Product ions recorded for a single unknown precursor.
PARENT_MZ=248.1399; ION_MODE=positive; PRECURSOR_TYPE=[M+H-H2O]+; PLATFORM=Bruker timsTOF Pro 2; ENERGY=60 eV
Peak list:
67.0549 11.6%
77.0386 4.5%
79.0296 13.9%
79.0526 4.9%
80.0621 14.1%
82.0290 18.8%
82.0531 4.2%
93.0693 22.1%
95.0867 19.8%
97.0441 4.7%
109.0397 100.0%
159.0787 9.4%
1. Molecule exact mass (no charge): 265.1426
2. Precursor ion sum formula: C13H18N3O2+
3. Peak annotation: 109.0397 C5H5N2O+; 95.0867 C7H11+; 93.0693 C7H9+; 82.0290 C4H4NO+; 80.0621 C6H8+; 79.0526 C6H7+; 79.0296 C4H3N2+; 67.0549 C5H7+
4. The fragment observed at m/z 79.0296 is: C4H3N2+
5. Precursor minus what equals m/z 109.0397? C8H13NO
6. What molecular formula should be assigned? C13H19N3O3
7. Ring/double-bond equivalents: 6
8. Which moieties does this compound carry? amide; alcohol; methoxy
9. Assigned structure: n1cc(OC)nc(C(=O)NCC2(O)CCCCC2)c1
10. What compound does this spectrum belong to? N-[(1-hydroxycyclohexyl)methyl]-6-methoxypyrazine-2-carboxamide
